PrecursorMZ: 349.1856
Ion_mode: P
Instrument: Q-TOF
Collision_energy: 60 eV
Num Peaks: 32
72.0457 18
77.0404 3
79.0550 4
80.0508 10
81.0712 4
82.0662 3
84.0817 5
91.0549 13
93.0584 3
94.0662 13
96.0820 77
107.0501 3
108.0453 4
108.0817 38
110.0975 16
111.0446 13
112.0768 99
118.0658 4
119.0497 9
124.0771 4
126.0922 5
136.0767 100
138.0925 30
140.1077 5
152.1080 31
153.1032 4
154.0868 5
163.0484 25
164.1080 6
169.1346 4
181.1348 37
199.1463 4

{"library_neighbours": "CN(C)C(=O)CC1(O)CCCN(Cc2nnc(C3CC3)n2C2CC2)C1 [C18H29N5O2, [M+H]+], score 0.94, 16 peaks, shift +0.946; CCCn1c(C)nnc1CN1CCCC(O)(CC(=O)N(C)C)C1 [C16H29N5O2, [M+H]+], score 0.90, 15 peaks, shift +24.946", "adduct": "[M+H]+", "formula": "C15H23F3N4O2", "fragments": "163.0484 C6H6F3N2+; 140.1077 C8H14NO+; 112.0768 C6H10NO+; 111.0446 C6H7O2+; 110.0975 C7H12N+; 96.0820 C6H10N+; 84.0817 C5H10N+; 72.0457 C3H6NO+", "smiles": "CN(C)C(=O)CC1(O)CCCN(Cc2nccn2CC(F)(F)F)C1"}
